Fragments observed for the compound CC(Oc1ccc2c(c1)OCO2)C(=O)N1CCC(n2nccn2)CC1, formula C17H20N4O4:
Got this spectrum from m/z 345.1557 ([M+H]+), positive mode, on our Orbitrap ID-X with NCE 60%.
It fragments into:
# M/Z	Intensity [%]
83.073	100
82.065	70
68.049	25
135.044	22
84.081	21
165.055	12
107.049	12
56.049	6
110.096	6
138.031	5
70.040	4
79.054	4
179.129	4
55.054	3
55.018	2
138.091	2
